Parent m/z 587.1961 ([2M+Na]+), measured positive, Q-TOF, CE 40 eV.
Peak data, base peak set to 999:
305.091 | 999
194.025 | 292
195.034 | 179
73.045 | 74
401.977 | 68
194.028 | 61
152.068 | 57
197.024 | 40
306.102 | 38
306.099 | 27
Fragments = 152.068 C6H11NNaO2+
Formula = C13H18N2O3S
Smiles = Cc1nc(CCC(=O)N2CCCC2(C)C(=O)O)cs1
